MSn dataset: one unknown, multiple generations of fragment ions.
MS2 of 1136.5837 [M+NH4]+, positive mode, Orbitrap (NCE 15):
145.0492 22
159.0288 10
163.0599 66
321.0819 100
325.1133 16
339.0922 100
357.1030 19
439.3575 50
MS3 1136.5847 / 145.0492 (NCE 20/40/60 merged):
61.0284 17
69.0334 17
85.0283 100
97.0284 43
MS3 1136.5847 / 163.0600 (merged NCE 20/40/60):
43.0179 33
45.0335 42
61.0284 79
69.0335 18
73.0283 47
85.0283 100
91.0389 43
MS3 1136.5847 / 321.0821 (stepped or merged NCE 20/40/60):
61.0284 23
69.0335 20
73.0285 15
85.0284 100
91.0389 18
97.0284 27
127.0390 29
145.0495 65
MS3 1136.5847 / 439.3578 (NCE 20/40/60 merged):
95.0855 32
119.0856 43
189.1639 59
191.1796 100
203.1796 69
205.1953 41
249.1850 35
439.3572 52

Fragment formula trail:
C54H90NO24+, minus C48H81NO20 gives C6H9O4+
C54H90NO24+, minus C48H79NO19 gives C6H11O5+
Which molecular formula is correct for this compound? C54H86O24
Tentative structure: CC1(C)CCC2(C(=O)OC3OC(CO)C(O)C(O)C3O)CCC3(C)C(=CCC4C5(C)CCC(OC6OC(C(=O)O)C(OC7OC(CO)C(O)C(O)C7O)C(OC7OC(CO)C(O)C(O)C7O)C6O)C(C)(C)C5CCC43C)C2C1
